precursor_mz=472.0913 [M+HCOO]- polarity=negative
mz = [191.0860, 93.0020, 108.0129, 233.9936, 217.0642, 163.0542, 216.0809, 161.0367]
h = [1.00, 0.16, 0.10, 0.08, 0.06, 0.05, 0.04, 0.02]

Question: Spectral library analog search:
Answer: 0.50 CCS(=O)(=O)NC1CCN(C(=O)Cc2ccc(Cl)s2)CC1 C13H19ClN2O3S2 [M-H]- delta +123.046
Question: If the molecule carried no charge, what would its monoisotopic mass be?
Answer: 427.0944
Question: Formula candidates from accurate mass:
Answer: C24H23Cl2NS (+0.6 ppm), C22H13F4N3O2 (-3.0 ppm), C16H21ClF3N3O3S (-3.1 ppm), C15H18FN7O3S2 (+8.1 ppm), C11H23FNO13P (+9.3 ppm); 251 CHNOPSFCl formulas within 10 ppm
Question: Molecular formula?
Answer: C16H21ClF3N3O3S
Question: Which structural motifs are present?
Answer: sulfonamide, urea, benzene ring, piperidine, trifluoromethyl, aryl chloride
Question: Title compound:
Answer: 1-{[2-chloro-4-(trifluoromethyl)phenyl]methyl}-3-[1-(ethanesulfonyl)piperidin-4-yl]urea
Question: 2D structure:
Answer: CCS(=O)(=O)N1CCC(NC(=O)NCc2ccc(C(F)(F)F)cc2Cl)CC1
Question: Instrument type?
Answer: Bruker timsTOF Pro 2
Question: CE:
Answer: 40 eV
Question: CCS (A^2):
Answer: 205.4
